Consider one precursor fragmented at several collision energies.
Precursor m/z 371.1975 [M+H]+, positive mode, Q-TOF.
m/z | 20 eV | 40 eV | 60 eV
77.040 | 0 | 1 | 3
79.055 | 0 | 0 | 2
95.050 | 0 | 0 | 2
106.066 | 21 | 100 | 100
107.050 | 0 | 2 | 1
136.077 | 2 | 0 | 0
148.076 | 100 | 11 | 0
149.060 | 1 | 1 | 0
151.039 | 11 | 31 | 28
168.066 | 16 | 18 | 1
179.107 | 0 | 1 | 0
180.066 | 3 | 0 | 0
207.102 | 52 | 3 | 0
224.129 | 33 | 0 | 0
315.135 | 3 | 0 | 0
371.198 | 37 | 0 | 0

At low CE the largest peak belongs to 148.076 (C9H10NO+); by high CE, 106.066 (C7H8N+) is largest.
Q: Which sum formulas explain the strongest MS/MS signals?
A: 224.129 C12H18NO3+, 207.102 C12H15O3+, 168.066 C8H10NO3+, 151.039 C8H7O3+, 148.076 C9H10NO+, 106.066 C7H8N+
Q: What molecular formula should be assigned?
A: C21H26N2O4
Q: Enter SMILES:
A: COc1ccc(C(=O)NCc2ccc(NC(C)=O)cc2)c(OCC(C)C)c1
